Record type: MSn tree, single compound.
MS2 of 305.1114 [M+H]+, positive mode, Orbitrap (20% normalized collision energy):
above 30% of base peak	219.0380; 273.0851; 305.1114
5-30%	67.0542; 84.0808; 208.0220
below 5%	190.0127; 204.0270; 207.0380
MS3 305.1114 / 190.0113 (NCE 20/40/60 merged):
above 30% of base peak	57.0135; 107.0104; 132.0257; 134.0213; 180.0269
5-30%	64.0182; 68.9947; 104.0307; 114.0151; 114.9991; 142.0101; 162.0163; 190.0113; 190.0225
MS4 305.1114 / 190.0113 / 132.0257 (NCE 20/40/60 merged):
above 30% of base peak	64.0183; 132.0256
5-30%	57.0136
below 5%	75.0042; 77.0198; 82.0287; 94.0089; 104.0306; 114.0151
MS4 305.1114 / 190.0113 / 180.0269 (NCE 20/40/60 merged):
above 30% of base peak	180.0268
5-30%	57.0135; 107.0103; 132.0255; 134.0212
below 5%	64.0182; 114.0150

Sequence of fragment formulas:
C13H16F3N2O3+, minus C6H13NO gives C7H3F3NO2+
1. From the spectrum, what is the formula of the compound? C13H15F3N2O3
2. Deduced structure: FC(F)(F)c1c[nH]c(=O)c(C(=O)N2CCC(OC)CC2)c1
